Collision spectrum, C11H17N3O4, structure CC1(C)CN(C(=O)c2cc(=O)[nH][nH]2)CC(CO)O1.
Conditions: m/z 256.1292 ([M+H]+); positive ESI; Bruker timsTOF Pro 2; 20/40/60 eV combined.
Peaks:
- faint: 82.066 / 98.097 / 110.097 / 128.046 / 185.066
- moderate: 84.081 / 128.107 / 140.046 / 146.118 / 165.066 / 238.119
- intense: 111.019 / 184.072 / 256.129
Collision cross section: 158.1
